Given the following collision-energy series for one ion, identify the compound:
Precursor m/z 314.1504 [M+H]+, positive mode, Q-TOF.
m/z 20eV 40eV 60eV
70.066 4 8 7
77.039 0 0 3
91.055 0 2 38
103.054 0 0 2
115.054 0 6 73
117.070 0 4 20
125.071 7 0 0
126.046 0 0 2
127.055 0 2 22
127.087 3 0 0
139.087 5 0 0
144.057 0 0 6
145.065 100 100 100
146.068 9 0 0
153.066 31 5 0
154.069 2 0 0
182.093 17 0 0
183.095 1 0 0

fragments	182.093 C8H12N3O2+; 153.066 C7H9N2O2+; 145.065 C10H9O+; 127.055 C10H7+; 117.070 C9H9+; 115.054 C9H7+; 91.055 C7H7+
formula	C17H19N3O3
smiles	C1(=O)CN(C(=O)NCc2oc3ccccc3c2C)CN1C1CC1
